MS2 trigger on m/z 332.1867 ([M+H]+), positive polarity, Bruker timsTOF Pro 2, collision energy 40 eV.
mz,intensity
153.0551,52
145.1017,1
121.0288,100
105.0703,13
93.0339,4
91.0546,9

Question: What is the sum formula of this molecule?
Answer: C19H25NO4
Question: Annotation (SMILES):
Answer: c1ccccc1C(NCc1cc(C(=O)OC)c(C)o1)C(C)(C)CO
